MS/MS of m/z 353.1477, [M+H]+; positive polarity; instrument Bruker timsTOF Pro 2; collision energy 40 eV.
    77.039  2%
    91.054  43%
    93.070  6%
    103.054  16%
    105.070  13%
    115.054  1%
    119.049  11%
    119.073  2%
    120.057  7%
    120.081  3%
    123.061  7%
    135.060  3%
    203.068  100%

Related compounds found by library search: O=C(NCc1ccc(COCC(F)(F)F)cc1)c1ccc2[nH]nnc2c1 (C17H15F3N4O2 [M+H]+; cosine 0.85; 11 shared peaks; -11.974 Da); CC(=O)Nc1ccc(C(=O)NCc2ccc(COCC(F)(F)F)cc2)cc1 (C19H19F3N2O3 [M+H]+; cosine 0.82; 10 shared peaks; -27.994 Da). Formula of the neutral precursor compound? C18H19F3N2O2. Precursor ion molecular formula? C18H20F3N2O2+. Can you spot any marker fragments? 91.054 = benzyl/tropylium; 77.039 = phenyl. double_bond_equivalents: 9. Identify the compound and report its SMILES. O=C(NCc1ccccc1)NCc1ccc(COCC(F)(F)F)cc1. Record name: 1-benzyl-3-({4-[(2,2,2-trifluoroethoxy)methyl]phenyl}methyl)urea.
